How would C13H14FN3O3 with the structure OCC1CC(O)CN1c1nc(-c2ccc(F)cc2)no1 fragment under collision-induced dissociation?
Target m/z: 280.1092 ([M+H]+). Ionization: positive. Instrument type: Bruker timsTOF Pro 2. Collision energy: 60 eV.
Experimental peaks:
n,m/z,relative abundance,ion
1,67.042,11,C4H5N+
2,74.016,10,
3,75.024,23,
4,80.051,12,
5,81.035,12,
6,82.030,100,
7,82.066,29,C5H8N+
8,83.050,19,C5H7O+
9,95.029,95,C6H4F+
10,98.061,16,C5H8NO+
11,135.036,13,C7H4FN2+
12,137.052,9,C7H6FN2+
